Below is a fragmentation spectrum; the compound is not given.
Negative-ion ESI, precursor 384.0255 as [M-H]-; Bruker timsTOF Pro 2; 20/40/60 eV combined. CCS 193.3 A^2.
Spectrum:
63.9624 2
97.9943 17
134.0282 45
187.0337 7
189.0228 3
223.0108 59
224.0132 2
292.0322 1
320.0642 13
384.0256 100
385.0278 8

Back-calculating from [M-H]-, 384.0255 + 1.0073 yields a neutral mass of 385.0328 Da.
194 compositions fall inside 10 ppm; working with C15H16ClN3O3S2 (+1.6 ppm; RDBE 9).
Major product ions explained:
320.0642 C15H15ClN3OS-, loss of sulfur dioxide (O2S)
223.0108 C10H8ClN2S-, loss of C5H7NO3S
187.0337 C10H7N2S-, loss of C5H8ClNO3S
134.0282 C4H8NO2S-, loss of C11H7ClN2OS
97.9943 C3H2N2S-, loss of C12H13ClNO3S
Observed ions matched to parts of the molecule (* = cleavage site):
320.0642 *CCN(CC*)C(=O)Nc1ncc(Cc2ccccc2Cl)s1
223.0108 *Nc1ncc(Cc2ccccc2Cl)s1
187.0337 *Nc1ncc(Cc2ccccc2*)s1
134.0282 *N1CCS(=O)(=O)CC1
Compound: N-{5-[(2-chlorophenyl)methyl]-1,3-thiazol-2-yl}-1,1-dioxo-1lambda6-thiomorpholine-4-carboxamide. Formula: C15H16ClN3O3S2. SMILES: O=C(Nc1ncc(Cc2ccccc2Cl)s1)N1CCS(=O)(=O)CC1.
